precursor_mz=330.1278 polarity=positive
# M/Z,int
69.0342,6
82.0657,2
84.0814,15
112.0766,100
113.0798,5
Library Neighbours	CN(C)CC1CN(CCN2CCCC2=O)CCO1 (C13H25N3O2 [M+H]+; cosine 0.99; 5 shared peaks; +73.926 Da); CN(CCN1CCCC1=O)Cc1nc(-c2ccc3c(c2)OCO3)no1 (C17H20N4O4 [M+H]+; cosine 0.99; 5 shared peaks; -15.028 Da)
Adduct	[M+H]+
Formula	C17H19N3O2S
Fragments	112.0766 C6H10NO+; 84.0814 C5H10N+; 69.0342 C4H5O+
Smiles	C1CC(=O)N(CCSc2nc(=O)c(C)c(-c3ccccc3)[nH]2)C1
Instrument	Bruker timsTOF Pro 2
Collision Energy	60 eV
Ccs	174.9
